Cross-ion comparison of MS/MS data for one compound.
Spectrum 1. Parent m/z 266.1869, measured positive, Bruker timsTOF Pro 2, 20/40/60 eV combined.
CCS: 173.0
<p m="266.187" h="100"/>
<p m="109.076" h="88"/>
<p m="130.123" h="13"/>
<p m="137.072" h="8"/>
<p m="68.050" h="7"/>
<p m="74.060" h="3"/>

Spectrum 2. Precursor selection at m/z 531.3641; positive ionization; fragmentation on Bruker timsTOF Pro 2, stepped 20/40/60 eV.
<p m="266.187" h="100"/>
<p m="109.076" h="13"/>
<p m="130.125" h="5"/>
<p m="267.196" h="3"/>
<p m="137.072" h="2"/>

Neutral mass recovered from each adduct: 265.1796 from 266.1869 as [M+H]+, 265.1784 from 531.3641 as [2M+H]+.
{"formula": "C14H23N3O2", "fragments": "from the [2M+H]+ precursor, 266.187 C14H24N3O2+, 130.125 C7H16NO+, 109.076 C6H9N2+", "name": "2-(3,5-dimethyl-1H-pyrazol-4-yl)-1-[2-(propan-2-yl)morpholin-4-yl]ethan-1-one", "smiles": "Cc1n[nH]c(C)c1CC(=O)N1CCOC(C(C)C)C1"}
